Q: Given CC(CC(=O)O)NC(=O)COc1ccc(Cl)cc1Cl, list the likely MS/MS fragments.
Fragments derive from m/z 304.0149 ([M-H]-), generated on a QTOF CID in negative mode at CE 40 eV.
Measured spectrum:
ms2 = [(123.9954, 0.036), (124.9798, 0.095, "C6H2ClO-"), (159.9728, 0.631), (160.9567, 1.000, "C6H3Cl2O-")]
